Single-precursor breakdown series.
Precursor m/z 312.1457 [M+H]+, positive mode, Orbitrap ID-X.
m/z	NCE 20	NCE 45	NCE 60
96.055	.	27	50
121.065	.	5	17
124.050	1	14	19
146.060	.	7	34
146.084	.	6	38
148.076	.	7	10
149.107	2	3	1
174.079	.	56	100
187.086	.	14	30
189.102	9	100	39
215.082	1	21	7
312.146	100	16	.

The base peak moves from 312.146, C16H18N5O2+, at the lowest energy to 174.079, C10H10N2O+, at the highest.
fragments: 215.082 C12H11N2O2+; 189.102 C11H13N2O+; 187.086 C11H11N2O+; 174.079 C10H10N2O+; 146.084 C9H10N2+; 124.050 C5H6N3O+; 96.055 C4H6N3+
formula: C16H17N5O2
smiles: COc1ccc(-c2cc(C(=O)Nc3cnn(C)c3)n(C)n2)cc1
